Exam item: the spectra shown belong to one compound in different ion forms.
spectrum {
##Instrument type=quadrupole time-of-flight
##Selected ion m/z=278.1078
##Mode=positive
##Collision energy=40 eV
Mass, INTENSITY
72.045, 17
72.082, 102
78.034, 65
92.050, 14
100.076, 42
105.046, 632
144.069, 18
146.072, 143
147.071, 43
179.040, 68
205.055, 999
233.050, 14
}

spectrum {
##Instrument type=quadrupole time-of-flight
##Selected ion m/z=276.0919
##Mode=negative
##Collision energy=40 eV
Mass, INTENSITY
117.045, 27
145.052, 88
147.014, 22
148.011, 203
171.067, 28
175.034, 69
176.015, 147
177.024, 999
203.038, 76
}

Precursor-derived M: 277.1005 from 278.1078 as [M+H]+, 277.0992 from 276.0919 as [M-H]-.
Question: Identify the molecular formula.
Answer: C12H15N5OS
Question: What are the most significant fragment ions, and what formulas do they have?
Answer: from the [M+H]+ precursor, 205.055 C9H9N4S+; 179.040 C7H7N4S+; 100.076 C5H10NO+; 78.034 C5H4N+; 72.082 C4H10N+
Question: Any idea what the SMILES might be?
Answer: c1(-c2ccccn2)nc(SC(C)C(=O)N(C)C)n[nH]1
